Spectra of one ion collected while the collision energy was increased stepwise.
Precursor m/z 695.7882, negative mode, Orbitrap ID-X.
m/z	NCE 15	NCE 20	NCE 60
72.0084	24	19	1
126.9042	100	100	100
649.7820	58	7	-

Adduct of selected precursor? [M+HCOO]-. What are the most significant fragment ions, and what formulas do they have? 649.7820 C15H11I3NO4-; 72.0084 C2H2NO2-. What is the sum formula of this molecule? C15H12I3NO4. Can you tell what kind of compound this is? Carboxylic acids and derivatives / Amino acids, peptides, and analogues. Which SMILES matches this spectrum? NC(Cc1cc(I)c(Oc2ccc(O)c(I)c2)c(I)c1)C(=O)O. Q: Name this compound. liothyronine. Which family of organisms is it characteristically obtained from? Hominidae.
